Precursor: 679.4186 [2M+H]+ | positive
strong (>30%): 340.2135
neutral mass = 339.2059
formula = C19H25N5O
precursor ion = C38H51N10O2+
rdbe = 10
instrument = Bruker timsTOF Pro 2
collision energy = 20 eV
ccs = 266.1
